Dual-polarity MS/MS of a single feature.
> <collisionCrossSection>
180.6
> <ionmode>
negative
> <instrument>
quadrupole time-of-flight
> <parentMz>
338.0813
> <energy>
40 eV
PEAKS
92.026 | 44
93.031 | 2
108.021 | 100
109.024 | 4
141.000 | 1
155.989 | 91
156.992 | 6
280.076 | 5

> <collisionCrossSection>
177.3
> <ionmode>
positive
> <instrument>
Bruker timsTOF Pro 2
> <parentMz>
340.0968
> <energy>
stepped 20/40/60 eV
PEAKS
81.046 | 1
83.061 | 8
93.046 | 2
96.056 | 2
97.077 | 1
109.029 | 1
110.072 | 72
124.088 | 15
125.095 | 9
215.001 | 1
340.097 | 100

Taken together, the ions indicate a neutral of 339.0886 from 338.0813 as [M-H]-; 339.0895 from 340.0968 as [M+H]+.
{"formula": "C14H17N3O5S", "fragments": "from the [M+H]+ precursor, 124.088 C6H10N3+, 110.072 C5H8N3+, 83.061 C4H7N2+", "name": "2-{4-[ethyl(1-methyl-1H-pyrazol-4-yl)sulfamoyl]phenoxy}acetic acid", "smiles": "c1cc(S(=O)(=O)N(CC)c2cnn(C)c2)ccc1OCC(=O)O"}
